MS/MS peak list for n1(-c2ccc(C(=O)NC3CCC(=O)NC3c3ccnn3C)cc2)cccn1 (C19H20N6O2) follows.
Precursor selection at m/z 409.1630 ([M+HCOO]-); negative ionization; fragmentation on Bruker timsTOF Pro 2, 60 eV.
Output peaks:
MZ, intensity, Ion
143.061, 100, C9H7N2-
176.083, 16, C9H10N3O-
226.097, 9, C13H12N3O-
142.053, 7, 
199.087, 5, C12H11N2O-
141.046, 4, C9H5N2-
208.088, 4, C13H10N3-
CCS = 276.7
